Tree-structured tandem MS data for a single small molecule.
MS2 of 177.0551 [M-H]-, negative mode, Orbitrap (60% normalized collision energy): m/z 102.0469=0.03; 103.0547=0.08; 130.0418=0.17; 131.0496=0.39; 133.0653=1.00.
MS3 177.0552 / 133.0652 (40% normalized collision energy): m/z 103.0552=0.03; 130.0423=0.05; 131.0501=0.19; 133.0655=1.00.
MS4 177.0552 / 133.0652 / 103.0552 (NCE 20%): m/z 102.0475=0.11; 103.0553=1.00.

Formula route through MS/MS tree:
C10H9O3-, minus CO2 gives C9H9O-, minus CH2O gives C8H7-
1. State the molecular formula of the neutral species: C10H10O3
2. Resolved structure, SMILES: OC(=O)C1CCc2cccc(O)c21
